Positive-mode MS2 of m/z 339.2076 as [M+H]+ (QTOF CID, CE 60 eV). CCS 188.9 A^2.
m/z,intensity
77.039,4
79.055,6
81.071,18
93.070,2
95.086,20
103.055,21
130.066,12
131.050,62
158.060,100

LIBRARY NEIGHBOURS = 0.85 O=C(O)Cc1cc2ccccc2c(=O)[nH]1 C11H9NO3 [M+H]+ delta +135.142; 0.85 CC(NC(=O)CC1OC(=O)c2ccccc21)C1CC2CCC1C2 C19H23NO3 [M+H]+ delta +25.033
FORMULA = C21H26N2O2
FRAGMENTS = 158.060 C10H8NO+; 130.066 C9H8N+; 95.086 C7H11+; 81.071 C6H9+; 79.055 C6H7+
SMILES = O=C(Cc1cc2ccccc2c(=O)[nH]1)NC1CCCCC12CCCC2
